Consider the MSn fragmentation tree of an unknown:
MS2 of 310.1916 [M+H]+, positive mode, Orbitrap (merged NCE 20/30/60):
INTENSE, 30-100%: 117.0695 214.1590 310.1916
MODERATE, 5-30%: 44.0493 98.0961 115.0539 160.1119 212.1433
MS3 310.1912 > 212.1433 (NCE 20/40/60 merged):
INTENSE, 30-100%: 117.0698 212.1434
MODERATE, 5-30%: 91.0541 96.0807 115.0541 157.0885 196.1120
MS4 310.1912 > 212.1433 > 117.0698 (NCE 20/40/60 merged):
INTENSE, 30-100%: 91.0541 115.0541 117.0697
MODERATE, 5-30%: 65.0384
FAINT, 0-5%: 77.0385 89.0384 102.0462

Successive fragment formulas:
C19H24N3O+ -(C4H6N2O)-> C15H18N+ -(C6H9N)-> C9H9+
Question: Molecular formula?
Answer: C19H23N3O
Question: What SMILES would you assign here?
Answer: c1cccc2c1CC(N1CCCC(COc3ncccn3)C1)C2
